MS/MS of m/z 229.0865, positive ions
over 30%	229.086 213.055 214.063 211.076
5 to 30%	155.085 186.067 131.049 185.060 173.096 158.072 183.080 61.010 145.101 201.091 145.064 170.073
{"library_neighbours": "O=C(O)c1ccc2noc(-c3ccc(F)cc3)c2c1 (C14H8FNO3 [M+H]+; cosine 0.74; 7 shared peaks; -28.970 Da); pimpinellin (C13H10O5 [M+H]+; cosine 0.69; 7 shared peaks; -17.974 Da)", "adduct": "[M+H]+", "neutral_mass": "228.0786", "candidate_formulas": "C6H14ClFN4O2 (+1.3 ppm), C8H18Cl2N2O (-1.7 ppm), C5H14FN4O3P (+2.1 ppm), C14H12O3 (+2.5 ppm), C12H14F2S (+3.5 ppm); 9 CHNOPSFCl formulas within 5 ppm", "formula": "C14H12O3", "smiles": "CC1(C)C=Cc2cc3ccc(=O)oc3cc2O1", "name": "Xanthyletin", "reported_from": "Citrus maxima, Zanthoxylum ailanthoides, Pleiospermium alatum and 21 more", "instrument": "Orbitrap ID-X", "collision_energy": "NCE 45"}
